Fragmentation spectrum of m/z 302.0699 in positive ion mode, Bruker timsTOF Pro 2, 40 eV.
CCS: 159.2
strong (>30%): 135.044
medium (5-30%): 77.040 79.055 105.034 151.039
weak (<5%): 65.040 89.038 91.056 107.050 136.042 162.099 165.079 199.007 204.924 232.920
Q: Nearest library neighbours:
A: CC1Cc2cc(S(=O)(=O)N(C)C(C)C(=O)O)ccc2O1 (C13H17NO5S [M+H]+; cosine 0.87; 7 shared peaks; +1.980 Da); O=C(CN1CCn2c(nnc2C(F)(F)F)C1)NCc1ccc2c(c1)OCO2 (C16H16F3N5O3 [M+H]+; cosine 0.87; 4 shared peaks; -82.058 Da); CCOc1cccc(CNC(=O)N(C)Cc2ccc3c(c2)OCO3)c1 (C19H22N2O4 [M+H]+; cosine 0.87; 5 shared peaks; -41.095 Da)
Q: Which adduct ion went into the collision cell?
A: [M+H]+
Q: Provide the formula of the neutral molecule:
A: C12H15NO6S
Q: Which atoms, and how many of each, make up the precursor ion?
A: C12H16NO6S+
Q: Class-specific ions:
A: 77.040 = phenyl
Q: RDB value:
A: 6
Q: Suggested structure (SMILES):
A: Cc1cc2c(cc1S(=O)(=O)N(C)C(C)C(=O)O)OCO2
Q: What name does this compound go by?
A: 2-(N-methyl-6-methyl-1,3-dioxaindane-5-sulfonamido)propanoic acid
